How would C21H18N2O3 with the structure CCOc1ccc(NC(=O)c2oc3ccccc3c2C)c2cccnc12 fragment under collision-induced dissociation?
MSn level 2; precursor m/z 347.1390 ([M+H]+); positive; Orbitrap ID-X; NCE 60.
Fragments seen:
103.054:3[C8H7+] 159.044:100[C10H7O2+] 160.063:6[C9H8N2O+] 161.047:3[C9H7NO2+] 162.055:4[C9H8NO2+] 187.050:17[C10H7N2O2+] 319.107:5[C19H15N2O3+]
